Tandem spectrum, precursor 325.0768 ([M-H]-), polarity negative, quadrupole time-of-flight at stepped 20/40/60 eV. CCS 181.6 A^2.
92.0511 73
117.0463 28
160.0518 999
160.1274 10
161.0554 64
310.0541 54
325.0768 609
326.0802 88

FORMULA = C16H14N4O2S
PRECURSOR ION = C16H13N4O2S-
FRAGMENTS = 310.0541 C15H10N4O2S-, 92.0511 C6H6N-
GROUPS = amide; methoxy; benzene ring; pyridine
SMILES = COc1ccc(-c2nsc(NC(=O)c3ccc(C)nc3)n2)cc1
